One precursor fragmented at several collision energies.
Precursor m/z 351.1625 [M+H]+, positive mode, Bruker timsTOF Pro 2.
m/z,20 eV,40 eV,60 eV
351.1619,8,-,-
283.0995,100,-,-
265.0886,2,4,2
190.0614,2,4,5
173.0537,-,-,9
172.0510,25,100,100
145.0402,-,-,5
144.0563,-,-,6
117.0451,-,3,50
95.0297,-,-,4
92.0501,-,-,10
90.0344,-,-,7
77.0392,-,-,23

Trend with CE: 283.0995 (C15H12FN4O+) dominant early, 172.0510 (C9H6N3O+) dominant late.
Fragments	283.0995 C15H12FN4O+; 172.0510 C9H6N3O+
Formula	C20H19FN4O
Smiles	O=C(c1ncn(-c2ccccc2)n1)N(c1cccc(F)c1)C1CCCC1
Name	N-cyclopentyl-N-(3-fluorophenyl)-1-phenyl-1H-1,2,4-triazole-3-carboxamide
